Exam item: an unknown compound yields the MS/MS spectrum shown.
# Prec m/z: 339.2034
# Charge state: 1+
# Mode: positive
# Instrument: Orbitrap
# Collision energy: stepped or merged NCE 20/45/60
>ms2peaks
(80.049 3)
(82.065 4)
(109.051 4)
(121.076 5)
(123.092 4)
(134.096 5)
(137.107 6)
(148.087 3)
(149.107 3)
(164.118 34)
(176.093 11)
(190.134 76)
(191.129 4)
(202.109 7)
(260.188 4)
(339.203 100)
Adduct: [M+H]+
Neutral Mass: 338.1967
Precursor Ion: C17H23N8+
Formula: C17H22N8
Rdbe: 11
Smiles: Cc1cc(N2CCN(c3nc(C)nc(C)c3C)CC2)n2ncnc2n1
